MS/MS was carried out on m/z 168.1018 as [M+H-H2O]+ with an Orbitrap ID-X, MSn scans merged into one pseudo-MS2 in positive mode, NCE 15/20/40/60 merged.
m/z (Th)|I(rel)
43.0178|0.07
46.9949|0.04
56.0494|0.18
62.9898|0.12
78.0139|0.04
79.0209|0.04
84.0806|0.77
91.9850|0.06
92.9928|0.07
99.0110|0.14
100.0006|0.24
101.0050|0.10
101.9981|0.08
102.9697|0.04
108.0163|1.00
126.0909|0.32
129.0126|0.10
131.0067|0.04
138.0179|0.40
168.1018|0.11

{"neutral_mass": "185.1052", "precursor_ion": "C9H14NO2+", "neutral_losses": "C2H2O (ketene) to 126.0909", "diagnostic_ions": "84.0806 = tetrahydropyridinium (piperidine type)", "formula": "C9H15NO3", "smiles": "CC(=O)N1CCCCC1CC(=O)O", "name": "1-Acetyl-2-piperidineacetic Acid"}
